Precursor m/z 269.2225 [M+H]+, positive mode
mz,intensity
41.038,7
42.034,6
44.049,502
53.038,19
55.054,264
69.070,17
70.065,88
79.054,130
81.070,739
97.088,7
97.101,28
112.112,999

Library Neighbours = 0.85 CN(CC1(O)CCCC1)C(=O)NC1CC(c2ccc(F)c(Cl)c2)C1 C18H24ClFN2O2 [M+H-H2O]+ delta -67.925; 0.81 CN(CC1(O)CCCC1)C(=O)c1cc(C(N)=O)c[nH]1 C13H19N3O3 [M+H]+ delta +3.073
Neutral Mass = 268.2151
Formula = C15H28N2O2
Precursor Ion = C15H29N2O2+
Fragments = 112.112 C7H14N+; 81.070 C6H9+; 79.054 C6H7+; 70.065 C4H8N+; 55.054 C4H7+; 44.049 C2H6N+
Smiles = CN(CC1(O)CCCC1)C(=O)NC1CCCCCC1
Instrument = Orbitrap ID-X
Collision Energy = NCE 60
